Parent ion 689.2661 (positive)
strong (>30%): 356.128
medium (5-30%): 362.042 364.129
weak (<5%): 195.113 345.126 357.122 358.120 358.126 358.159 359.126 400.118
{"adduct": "[2M+Na]+", "formula": "C18H23NO3S", "instrument": "Bruker timsTOF Pro 2", "collision_energy": "20 eV", "ccs": "262.5"}
